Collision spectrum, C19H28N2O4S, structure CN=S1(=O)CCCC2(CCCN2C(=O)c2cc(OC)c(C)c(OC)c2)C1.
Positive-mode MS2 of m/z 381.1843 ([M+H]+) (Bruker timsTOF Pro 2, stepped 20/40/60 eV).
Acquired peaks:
STRONG [over 30%]: 179.071 [C10H11O3+], 260.129 [C15H18NO3+], 302.176 [C18H24NO3+], 381.186 [C19H29N2O4S+]
MEDIUM [5 to 30%]: 91.055 [C7H7+], 123.081 [C8H11O+], 136.053 [C8H8O2+], 151.077 [C9H11O2+], 232.134 [C14H18NO2+], 233.105, 233.142 [C14H19NO2+], 244.109, 246.113 [C14H16NO3+], 274.144 [C16H20NO3+], 286.181 [C18H24NO2+], 288.161 [C17H22NO3+], 351.151 [C18H25NO4S+]
WEAK [up to 5%]: 165.092, 230.083, 350.143 [C18H24NO4S+]
